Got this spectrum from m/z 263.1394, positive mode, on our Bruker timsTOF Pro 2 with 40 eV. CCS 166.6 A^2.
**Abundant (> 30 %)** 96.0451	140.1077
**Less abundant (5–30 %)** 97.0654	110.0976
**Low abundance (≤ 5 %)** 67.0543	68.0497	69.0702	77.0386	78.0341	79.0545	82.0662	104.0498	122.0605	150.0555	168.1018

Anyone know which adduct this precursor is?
[M+H]+
Candidate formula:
C14H18N2O3
Fragment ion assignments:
140.1077 C8H14NO+; 110.0976 C7H12N+; 96.0451 C5H6NO+
Which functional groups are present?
amide; pyridine
Molecular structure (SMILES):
CC(Oc1cccnc1)C(=O)N1CC2(CCOC2)C1
